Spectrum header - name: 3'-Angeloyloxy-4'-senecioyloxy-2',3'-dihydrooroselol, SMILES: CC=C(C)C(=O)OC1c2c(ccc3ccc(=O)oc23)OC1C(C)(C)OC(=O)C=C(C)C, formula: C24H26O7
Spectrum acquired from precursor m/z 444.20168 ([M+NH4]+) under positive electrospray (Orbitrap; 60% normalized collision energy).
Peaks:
- Masse 83.04918, Int. 20 <C5H7O+>
- Masse 115.05444, Int. 22 <C9H7+>
- Masse 128.06226, Int. 93
- Masse 129.07010, Int. 25
- Masse 143.08584, Int. 172
- Masse 153.07022, Int. 54
- Masse 155.08578, Int. 49
- Masse 159.04441, Int. 76 <C10H7O2+>
- Masse 171.04473, Int. 64 <C11H7O2+>
- Masse 171.08093, Int. 159 <C12H11O+>
- Masse 181.06538, Int. 45 <C13H9O+>
- Masse 184.05254, Int. 67 <C12H8O2+>
- Masse 185.06032, Int. 36 <C12H9O2+>
- Masse 199.03971, Int. 453
- Masse 199.07584, Int. 300 <C13H11O2+>
- Masse 212.04761, Int. 47
- Masse 227.07104, Int. 999 <C14H11O3+>
